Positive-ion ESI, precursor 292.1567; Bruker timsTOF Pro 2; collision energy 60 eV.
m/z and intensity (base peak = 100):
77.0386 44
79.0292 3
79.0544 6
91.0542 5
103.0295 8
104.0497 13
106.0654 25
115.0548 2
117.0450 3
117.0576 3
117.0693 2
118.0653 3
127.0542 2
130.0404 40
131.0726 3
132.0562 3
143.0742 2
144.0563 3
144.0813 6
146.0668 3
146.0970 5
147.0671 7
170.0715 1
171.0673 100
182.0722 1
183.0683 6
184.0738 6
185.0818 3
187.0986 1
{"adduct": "[M+H]+", "precursor_ion": "C17H18N5+", "diagnostic_ions": "77.0386 = phenyl", "formula": "C17H17N5", "rdbe": "12", "smiles": "c1ccc(N2CCC(Nc3ccc4nccnc4n3)C2)cc1"}
